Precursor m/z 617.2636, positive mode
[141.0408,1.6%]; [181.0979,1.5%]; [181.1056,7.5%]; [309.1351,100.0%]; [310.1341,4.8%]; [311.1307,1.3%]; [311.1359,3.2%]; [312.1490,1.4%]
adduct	[2M+H]+
neutral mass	308.1273
formula	C17H16N4O2
groups	amide; benzene ring
smiles	Cc1cccc(-c2ccc(CNC(=O)c3nc(=O)[nH][nH]3)cc2)c1
instrument	Bruker timsTOF Pro 2
collision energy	20 eV
ccs	283.4
